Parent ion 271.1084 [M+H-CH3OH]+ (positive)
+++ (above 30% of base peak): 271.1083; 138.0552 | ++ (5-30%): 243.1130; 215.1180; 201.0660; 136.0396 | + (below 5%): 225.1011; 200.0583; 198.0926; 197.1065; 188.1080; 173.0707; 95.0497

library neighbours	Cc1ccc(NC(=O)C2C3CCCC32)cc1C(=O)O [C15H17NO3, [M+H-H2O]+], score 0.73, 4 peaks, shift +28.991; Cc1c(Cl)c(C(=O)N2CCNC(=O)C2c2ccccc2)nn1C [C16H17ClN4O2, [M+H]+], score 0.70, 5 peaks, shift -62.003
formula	C16H18N2O4
fragments	243.1130 C14H15N2O2+; 215.1180 C13H15N2O+; 201.0660 C11H9N2O2+; 138.0552 C7H8NO2+; 136.0396 C7H6NO2+
rdbe	9
smiles	COC(=O)c1cc(NC(=O)c2ncoc2C(C)C)ccc1C
instrument	Bruker timsTOF Pro 2
collision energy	20 eV
ccs	164.7
